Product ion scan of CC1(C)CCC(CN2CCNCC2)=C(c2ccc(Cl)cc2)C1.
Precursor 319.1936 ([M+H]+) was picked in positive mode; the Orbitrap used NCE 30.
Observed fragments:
**high (30-100%)** 233.109 [C15H18Cl+] 177.047 [C11H10Cl+] 163.031 [C10H8Cl+] 69.070 [C5H9+]
**mid (5-30%)** 191.062 [C12H12Cl+] 151.031 [C9H8Cl+] 87.092 [C4H11N2+] 83.085 [C6H11+] 71.085 [C5H11+]
**low (0-5%)** 319.194 [C19H28ClN2+] 165.047 [C10H10Cl+]
